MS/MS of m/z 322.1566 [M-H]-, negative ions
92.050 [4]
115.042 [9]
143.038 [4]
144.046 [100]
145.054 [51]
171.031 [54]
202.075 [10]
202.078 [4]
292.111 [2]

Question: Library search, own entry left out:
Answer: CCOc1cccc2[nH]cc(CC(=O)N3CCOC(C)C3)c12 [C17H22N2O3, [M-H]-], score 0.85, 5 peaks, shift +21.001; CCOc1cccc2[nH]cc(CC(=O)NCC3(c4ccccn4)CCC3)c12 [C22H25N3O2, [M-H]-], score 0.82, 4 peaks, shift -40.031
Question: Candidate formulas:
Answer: C19H21N3O2 (+1.5 ppm), C16H25ClF3N (+3.4 ppm), C13H23F2N3O4 (-5.5 ppm); 28 CHNOPSFCl formulas within 10 ppm
Question: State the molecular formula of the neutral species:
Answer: C19H21N3O2
Question: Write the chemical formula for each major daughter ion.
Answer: 202.075 C11H10N2O2-, 171.031 C10H5NO2-, 145.054 C9H7NO-, 144.046 C9H6NO-, 143.038 C9H5NO-, 115.042 C8H5N-, 92.050 C6H6N-
Question: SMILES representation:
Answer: COc1cccc2[nH]cc(CC(=O)N(C)CCc3ccccn3)c12
Question: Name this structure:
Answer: 2-(4-methoxy-1H-indol-3-yl)-N-methyl-N-[2-(pyridin-2-yl)ethyl]acetamide
Question: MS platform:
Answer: Bruker timsTOF Pro 2
Question: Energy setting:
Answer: 40 eV
Question: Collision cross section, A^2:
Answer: 172.8
